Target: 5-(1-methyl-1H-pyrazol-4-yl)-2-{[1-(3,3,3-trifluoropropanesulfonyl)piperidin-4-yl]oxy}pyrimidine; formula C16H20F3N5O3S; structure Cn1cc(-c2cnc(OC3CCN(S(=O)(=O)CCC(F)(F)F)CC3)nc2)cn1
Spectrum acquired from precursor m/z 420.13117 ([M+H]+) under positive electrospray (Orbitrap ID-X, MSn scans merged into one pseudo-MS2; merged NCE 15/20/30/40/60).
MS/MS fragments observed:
Tall: 177.07696 [C8H9N4O+]	244.06128 [C8H13F3NO2S+]. Medium: 84.08054 [C5H10N+]	107.06027 [C6H7N2+]	80.04936 [C5H6N+]	134.07110	77.01942 [C3H3F2+]	120.05549	105.04460 [C6H5N2+]	150.06594	56.04933 [C3H6N+]	83.07272 [C5H9N+]. Short: 81.04461 [C4H5N2+]	135.07891	106.05244	95.06027 [C5H7N2+]	122.07108	55.04154 [C3H5N+]	149.08199 [C7H9N4+]	132.05549.
